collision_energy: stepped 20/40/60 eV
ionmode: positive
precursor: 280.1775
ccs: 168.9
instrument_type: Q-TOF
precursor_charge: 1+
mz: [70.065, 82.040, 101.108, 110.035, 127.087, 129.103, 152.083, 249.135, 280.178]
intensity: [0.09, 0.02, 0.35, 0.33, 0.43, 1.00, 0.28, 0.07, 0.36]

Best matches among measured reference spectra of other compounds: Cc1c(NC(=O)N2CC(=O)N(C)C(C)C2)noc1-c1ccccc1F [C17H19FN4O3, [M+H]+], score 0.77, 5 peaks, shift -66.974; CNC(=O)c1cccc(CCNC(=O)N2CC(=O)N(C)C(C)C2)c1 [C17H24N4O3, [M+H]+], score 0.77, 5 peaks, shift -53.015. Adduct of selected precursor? [M+H]+. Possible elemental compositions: C10H22FN5O3 (-1.6 ppm), C13H21N5O2 (+2.5 ppm), C12H26ClN3O2 (-4.1 ppm); 8 CHNOPSFCl formulas within 10 ppm. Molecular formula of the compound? C13H21N5O2. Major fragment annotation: 129.103 C6H13N2O+, 127.087 C6H11N2O+, 101.108 C5H13N2+. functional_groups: lactam, urea, pyrazole. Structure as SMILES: CCCn1cc(NC(=O)N2CCCN(C)C(=O)C2)cn1.
